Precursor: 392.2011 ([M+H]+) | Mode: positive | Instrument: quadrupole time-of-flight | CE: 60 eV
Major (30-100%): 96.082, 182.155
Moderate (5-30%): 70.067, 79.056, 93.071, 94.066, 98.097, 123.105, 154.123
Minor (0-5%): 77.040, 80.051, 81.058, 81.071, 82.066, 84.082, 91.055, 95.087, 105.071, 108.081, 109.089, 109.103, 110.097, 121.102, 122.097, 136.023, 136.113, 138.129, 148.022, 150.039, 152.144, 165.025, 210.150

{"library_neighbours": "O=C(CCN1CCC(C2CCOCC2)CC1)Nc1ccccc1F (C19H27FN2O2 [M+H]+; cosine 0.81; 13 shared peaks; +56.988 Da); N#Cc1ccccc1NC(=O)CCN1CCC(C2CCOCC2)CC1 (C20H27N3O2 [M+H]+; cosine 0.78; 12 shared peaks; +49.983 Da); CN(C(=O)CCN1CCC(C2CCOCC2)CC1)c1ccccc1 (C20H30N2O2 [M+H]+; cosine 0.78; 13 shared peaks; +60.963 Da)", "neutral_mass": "391.1930", "formula": "C20H29N3O3S", "precursor_ion": "C20H30N3O3S+", "groups": "amide, tertiary amine, thioether, benzene ring, piperidine", "smiles": "NC(=O)CSc1ccccc1NC(=O)CN1CCC(C2CCCOC2)CC1"}
